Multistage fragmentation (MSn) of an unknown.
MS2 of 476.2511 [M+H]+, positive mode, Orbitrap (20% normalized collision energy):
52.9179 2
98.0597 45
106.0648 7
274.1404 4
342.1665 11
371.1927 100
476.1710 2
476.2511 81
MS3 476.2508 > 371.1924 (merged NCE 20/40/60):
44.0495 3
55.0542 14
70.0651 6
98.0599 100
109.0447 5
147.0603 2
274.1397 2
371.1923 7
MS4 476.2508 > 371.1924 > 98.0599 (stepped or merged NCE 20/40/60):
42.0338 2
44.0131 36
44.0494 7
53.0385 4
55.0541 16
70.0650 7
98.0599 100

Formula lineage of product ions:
C29H32F2N3O+ -(C7H7N)-> C22H25F2N2O+ -(C17H17F2N)-> C5H8NO+
Q: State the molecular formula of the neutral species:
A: C29H31F2N3O
Q: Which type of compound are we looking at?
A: Diphenylmethanes
Q: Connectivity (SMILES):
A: O=C1NCN(c2ccccc2)C12CCN(CCCC(c1ccc(F)cc1)c1ccc(F)cc1)CC2
Q: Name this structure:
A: Fluspirilene
